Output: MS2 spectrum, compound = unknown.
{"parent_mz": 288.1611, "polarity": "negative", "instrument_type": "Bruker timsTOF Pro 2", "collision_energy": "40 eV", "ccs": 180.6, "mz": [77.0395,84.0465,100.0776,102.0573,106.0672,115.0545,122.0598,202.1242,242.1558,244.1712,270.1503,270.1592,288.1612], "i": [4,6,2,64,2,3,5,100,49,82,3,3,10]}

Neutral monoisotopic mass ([M-H]-): 288.1611 + 1.0073 = 289.1684 Da
Mass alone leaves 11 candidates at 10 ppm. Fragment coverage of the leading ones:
C14H24FNO4 -1.9 ppm, 67%
C17H23NO3 +2.0 ppm, 98%
C7H21F2N7O3 +3.4 ppm, 95%
C11H24N5O2P +5.6 ppm, 98%
C10H20FN7O2 +7.3 ppm, 98%
Tie-break: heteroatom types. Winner C17H23NO3 (+2.0 ppm, RDBE 7); runner-up C11H24N5O2P needs more element kinds.
Formulas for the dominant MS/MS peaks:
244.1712 C16H22NO-, loss of carbon dioxide (CO2)
242.1558 C16H20NO-, loss of formic acid (or H2O + CO) (CH2O2)
202.1242 C13H16NO-, loss of C4H6O2
102.0573 C4H8NO2-, loss of C13H14O
84.0465 C4H6NO-, loss of C13H16O2
Portions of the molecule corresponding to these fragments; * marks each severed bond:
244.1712 *CCCNC(=O)C1CCC(c2ccccc2)CC1
242.1558 *CCCNC(=O)C1CCC(c2ccccc2)CC1
202.1242 *NC(=O)C1CCC(c2ccccc2)CC1
102.0573 *NCCCC(=O)O
The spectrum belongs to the C17H23NO3 compound O=C(O)CCCNC(=O)C1CCC(c2ccccc2)CC1.
